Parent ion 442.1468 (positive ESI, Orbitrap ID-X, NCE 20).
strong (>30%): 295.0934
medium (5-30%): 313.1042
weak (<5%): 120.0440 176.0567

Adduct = [M+H]+
Formula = C19H19N7O6
Fragments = 295.0934 C14H11N6O2+
Class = Amino acids, peptides, and analogues
Np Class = Alkaloids > Pseudoalkaloids > pteridine alkaloids
Smiles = OC(=O)C(CCC(=O)O)NC(=O)c1ccc(NCc2cnc3[nH]c(N)nc(=O)c3n2)cc1
Name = 2-((4-((2-Amino-4-Oxo-1H-Pteridin-6-Yl)Methylamino)Benzoyl)Amino)Pentanedioic Acid
